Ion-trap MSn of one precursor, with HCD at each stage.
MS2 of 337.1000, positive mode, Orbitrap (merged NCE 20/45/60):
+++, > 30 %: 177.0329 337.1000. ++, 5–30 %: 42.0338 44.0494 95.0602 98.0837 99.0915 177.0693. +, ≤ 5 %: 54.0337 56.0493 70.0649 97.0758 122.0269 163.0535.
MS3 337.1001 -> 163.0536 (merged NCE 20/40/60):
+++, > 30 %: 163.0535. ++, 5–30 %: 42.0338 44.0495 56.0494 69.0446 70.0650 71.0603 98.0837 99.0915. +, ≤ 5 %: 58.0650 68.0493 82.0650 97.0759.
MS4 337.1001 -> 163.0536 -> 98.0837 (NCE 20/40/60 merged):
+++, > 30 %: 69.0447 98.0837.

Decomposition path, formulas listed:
C11H21N4O4S2+ -(C6H10N2O2S)-> C5H11N2O2S+ -(HO2S)-> C5H10N2+
Adduct	[M+H]+
Formula	C11H20N4O4S2
Smiles	Cc1nc(S(=O)(=O)N2CCCN(S(C)(=O)=O)CC2)cn1C
